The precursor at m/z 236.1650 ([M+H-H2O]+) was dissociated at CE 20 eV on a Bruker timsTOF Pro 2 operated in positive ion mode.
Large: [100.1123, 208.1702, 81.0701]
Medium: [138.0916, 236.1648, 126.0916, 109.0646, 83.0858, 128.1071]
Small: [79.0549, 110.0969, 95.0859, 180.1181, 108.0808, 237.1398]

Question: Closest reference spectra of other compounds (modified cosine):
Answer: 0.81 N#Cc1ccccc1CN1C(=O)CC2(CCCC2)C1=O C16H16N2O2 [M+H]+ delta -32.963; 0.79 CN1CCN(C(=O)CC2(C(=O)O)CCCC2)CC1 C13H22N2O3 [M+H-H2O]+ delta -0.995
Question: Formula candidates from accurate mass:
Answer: C7H23N7OS (-0.8 ppm), C14H23NO3 (+2.0 ppm), C12H25F2NS (+2.8 ppm), C8H24N5O2P (+6.0 ppm); 8 CHNOPSFCl formulas within 10 ppm
Question: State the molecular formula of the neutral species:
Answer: C14H23NO3
Question: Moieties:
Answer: carboxylic acid, amide
Question: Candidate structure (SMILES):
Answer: CCC(CC)(CNC(=O)C1CC=CCC1)C(=O)O
